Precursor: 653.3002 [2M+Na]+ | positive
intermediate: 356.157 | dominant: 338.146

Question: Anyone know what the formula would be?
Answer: C15H20F3N3O
Question: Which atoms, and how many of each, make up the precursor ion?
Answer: C30H40F6N6NaO2+
Question: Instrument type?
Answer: Bruker timsTOF Pro 2
Question: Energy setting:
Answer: 40 eV
Question: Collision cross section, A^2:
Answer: 257.7
